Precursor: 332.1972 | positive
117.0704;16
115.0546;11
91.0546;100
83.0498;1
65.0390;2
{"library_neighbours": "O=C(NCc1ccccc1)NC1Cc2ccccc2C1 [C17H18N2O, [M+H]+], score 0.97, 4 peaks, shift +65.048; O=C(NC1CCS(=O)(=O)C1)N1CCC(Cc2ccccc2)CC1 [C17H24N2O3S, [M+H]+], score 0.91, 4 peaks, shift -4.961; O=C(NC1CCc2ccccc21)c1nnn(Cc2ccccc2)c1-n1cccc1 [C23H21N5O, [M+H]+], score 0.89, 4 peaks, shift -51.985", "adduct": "[M+H]+", "formula": "C18H25N3O3", "fragments": "117.0704 C9H9+, 115.0546 C9H7+, 91.0546 C7H7+", "groups": "methoxy; secondary amine; benzene ring", "smiles": "c1ccccc1CC(COC)NCC1CCC(c2nc(C)no2)O1", "instrument": "Bruker timsTOF Pro 2", "collision_energy": "60 eV", "ccs": "175.3"}
